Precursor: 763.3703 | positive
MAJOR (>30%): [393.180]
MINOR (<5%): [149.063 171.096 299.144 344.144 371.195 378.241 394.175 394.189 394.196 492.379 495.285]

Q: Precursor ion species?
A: [2M+Na]+
Q: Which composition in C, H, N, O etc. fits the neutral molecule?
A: C19H23FN6O
Q: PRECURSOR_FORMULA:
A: C38H46F2N12NaO2+
Q: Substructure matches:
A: tertiary amine; aniline nitrogen; nitrile; benzene ring; pyrrolidine; pyrimidine; aryl fluoride
Q: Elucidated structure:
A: C1(N(C)Cc2cc(=O)[nH]c(N(C)C)n2)CCN(c2cccc(F)c2C#N)C1
Q: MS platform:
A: Bruker timsTOF Pro 2
Q: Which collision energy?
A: 20/40/60 eV combined
